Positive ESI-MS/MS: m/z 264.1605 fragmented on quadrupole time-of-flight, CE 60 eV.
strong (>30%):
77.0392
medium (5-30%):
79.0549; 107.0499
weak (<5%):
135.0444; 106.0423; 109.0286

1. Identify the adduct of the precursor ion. [M+H]+
2. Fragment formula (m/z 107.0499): C7H7O+
3. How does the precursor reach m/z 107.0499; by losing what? C8H15NO2
4. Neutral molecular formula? C15H21NO3
5. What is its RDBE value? 6
6. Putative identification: 2-cyclopropyl-N-[(1s,3s)-3-(propan-2-yloxy)cyclobutyl]furan-3-carboxamide
7. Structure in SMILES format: CC(C)OC1CC(NC(=O)c2ccoc2C2CC2)C1
